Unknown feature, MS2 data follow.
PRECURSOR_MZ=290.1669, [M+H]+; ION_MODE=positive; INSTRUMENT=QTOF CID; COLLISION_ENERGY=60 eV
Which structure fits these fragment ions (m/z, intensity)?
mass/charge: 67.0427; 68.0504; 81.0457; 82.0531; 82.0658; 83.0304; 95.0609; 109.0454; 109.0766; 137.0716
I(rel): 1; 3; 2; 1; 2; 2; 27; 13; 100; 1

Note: [M+H]+ assumed; M = 290.1669 - 1.0073 = 289.1596 Da.
Formula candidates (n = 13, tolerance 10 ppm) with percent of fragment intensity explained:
C13H21F2N3O2 -1.9 ppm, 100%
C16H20FN3O +2.0 ppm, 100%
C13H24FN3OS -9.6 ppm, 100%
No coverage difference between C16H20FN3O and C13H21F2N3O2 was observed; formula = C16H20FN3O (+2.0 ppm, RDBE 8).
Identify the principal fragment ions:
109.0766 C6H9N2+, loss of C10H12FNO
109.0454 C7H6F+, loss of C9H15N3O; fluorobenzyl
95.0609 C5H7N2+, loss of C11H14FNO
Pieces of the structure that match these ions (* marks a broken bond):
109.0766 *CCc1cncn1C
109.0454 *C(*)c1ccc(F)cc1
95.0609 *Cc1cncn1C
Match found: C16H20FN3O / CC(CNC(=O)CCc1cncn1C)c1ccc(F)cc1
